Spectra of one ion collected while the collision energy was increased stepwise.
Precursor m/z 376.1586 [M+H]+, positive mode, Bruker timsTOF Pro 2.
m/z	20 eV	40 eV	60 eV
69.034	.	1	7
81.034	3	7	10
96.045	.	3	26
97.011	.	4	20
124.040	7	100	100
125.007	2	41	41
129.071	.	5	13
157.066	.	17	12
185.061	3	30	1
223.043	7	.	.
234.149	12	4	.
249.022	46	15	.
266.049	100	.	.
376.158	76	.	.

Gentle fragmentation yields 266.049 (C12H12NO4S+) as the main ion, while stronger fragmentation makes 124.040 (C6H6NO2+) the main ion.
Question: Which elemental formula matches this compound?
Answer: C20H25NO4S
Question: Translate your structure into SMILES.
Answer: C1(NC(=O)c2occc2CS(=O)(=O)c2ccccc2)CCCCCCC1
